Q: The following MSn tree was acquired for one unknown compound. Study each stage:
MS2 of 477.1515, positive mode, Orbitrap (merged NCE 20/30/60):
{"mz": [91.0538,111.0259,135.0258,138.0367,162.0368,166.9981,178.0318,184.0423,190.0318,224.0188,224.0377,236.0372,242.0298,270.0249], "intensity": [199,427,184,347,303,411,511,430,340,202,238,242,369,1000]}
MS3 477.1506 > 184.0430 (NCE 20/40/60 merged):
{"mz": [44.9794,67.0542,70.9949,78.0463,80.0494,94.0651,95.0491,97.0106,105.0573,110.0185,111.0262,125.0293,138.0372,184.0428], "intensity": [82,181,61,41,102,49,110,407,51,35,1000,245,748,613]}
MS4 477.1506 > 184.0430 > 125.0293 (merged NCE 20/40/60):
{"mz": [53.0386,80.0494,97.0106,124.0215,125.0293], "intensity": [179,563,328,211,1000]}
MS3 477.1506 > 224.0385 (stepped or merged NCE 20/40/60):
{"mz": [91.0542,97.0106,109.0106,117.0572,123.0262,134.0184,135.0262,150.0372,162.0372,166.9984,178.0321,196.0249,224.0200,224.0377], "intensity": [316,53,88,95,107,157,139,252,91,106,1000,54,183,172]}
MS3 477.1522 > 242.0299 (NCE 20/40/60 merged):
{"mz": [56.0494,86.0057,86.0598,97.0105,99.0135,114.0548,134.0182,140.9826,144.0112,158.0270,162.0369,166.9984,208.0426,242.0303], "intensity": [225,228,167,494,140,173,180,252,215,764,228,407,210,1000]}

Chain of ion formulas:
C23H29N2O5S2+ -(C15H19NO3S)-> C8H10NO2S+ -(C2H3O2)-> C6H7NS+
C23H29N2O5S2+ -(C13H19NO2S)-> C10H10NO3S+
C23H29N2O5S2+ -(C13H17NO3)-> C10H12NO2S2+
Adduct: [M+H]+
Formula: C23H28N2O5S2
Smiles: CCOC(=O)C(CCc1ccccc1)NC1CSC(c2cccs2)CN(CC(=O)O)C1=O
Name: Temocapril
